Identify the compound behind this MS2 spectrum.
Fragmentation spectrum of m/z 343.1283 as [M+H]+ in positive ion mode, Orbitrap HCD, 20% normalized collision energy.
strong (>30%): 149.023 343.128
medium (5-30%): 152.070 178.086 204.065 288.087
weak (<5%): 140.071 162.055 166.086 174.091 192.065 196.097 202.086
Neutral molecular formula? C18H18N2O5. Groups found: amide; benzene ring; pyridine. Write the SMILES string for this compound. c1(C(=O)N2CC(Oc3cc(C)n(C)c(=O)c3)C2)ccc2c(c1)OCO2.
